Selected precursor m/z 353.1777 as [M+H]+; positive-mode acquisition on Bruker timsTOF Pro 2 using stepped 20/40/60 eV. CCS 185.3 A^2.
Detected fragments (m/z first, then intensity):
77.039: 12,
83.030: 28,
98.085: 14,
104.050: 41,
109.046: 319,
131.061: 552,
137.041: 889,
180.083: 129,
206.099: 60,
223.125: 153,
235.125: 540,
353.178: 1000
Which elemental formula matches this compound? C20H21FN4O. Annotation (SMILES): Cc1cc(F)cc(C(=O)N2CCN(Cc3nc4ccccc4[nH]3)CC2)c1. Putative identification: 2-{[4-(3-fluoro-5-methylbenzoyl)piperazin-1-yl]methyl}-1H-1,3-benzodiazole.
